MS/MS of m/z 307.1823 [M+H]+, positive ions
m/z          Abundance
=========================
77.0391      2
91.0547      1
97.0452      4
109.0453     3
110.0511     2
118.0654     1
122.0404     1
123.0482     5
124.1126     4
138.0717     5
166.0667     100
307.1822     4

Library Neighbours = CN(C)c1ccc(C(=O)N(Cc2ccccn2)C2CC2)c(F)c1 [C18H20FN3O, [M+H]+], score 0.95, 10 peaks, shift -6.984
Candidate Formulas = C17H23FN2O2 (+2.2 ppm), C7H21F3N8O2 (+3.5 ppm), C17H26N2OS (-5.1 ppm), C12H26N4O3S (+8.0 ppm), C12H21F3N6 (-9.7 ppm); 17 CHNOPSFCl formulas within 10 ppm
Formula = C17H23FN2O2
Diagnostic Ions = 109.0453 = fluorobenzyl
Groups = amide; alcohol; aniline nitrogen; benzene ring; aryl fluoride
Smiles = CN(C)c1ccc(C(=O)NC2C3CCC(C3)C2CO)c(F)c1
Name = 4-(dimethylamino)-2-fluoro-N-[3-(hydroxymethyl)bicyclo[2.2.1]heptan-2-yl]benzamide
Instrument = Bruker timsTOF Pro 2
Collision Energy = 20/40/60 eV combined
Ccs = 172.5
